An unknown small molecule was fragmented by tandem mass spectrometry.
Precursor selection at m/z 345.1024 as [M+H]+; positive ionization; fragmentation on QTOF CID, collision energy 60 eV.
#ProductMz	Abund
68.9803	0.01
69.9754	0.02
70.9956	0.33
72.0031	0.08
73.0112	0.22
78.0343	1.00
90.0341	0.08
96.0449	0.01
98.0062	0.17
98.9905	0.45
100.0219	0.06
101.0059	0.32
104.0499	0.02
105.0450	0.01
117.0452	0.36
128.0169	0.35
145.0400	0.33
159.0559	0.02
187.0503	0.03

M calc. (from [M+H]+): 345.1024 - 1.0073 = 344.0951 Da
Against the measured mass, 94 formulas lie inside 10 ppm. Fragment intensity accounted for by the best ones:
C13H17FN4O4S -1.0 ppm, 100%
C16H16N4O3S +2.4 ppm, 100%
C14H21N2O4PS -2.4 ppm, 100%
C15H21ClN2O3S -3.0 ppm, 99%
C14H18F2N4S2 +3.0 ppm, 91%
Result: C16H16N4O3S (+2.4 ppm, RDBE 11). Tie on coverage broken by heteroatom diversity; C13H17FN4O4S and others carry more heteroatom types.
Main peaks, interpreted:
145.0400 C8H5N2O+, loss of C8H12N2O2S
128.0169 C5H6NOS+, loss of C11H11N3O2
117.0452 C7H5N2+, loss of C9H12N2O3S
100.0219 C4H6NS+, loss of C12H11N3O3
98.9905 C4H3OS+, loss of C12H14N4O2
98.0062 C4H4NS+, loss of C12H13N3O3
78.0343 C5H4N+, loss of C11H13N3O3S
Solution: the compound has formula C16H16N4O3S and SMILES COc1nscc1CN(C)C(=O)c1c(-c2ccccn2)noc1C.
